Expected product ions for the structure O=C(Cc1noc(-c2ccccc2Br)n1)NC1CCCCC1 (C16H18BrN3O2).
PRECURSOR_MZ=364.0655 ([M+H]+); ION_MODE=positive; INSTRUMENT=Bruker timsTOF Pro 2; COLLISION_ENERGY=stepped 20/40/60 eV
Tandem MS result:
364.0661 43
281.9876 73
265.9703 13
264.9608 41
263.9768 9
238.9817 17
236.9659 17
206.9681 11
182.9447 100
181.9604 4
154.9498 20
128.0504 11
104.0500 4
83.0857 12
Collision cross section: 179.4
